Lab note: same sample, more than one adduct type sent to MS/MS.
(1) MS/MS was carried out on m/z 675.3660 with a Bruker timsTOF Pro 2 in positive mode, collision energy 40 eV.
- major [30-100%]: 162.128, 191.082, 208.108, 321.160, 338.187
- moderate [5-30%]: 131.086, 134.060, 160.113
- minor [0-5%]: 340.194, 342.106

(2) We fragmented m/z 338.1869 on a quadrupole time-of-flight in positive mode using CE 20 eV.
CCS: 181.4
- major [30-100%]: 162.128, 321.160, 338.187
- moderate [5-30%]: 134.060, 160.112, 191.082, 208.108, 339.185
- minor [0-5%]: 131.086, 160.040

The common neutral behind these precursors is 337.1794 from 675.3660 as [2M+H]+; 337.1796 from 338.1869 as [M+H]+.
formula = C20H23N3O2
fragments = from the [2M+H]+ precursor, 338.187 C20H24N3O2+, 321.160 C20H21N2O2+, 208.108 C10H14N3O2+, 191.082 C10H11N2O2+, 162.128 C11H16N+
smiles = CN(CC1(c2ccccc2)CC1)C(=O)NCc1cccc(C(N)=O)c1
name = 3-[({methyl[(1-phenylcyclopropyl)methyl]carbamoyl}amino)methyl]benzamide
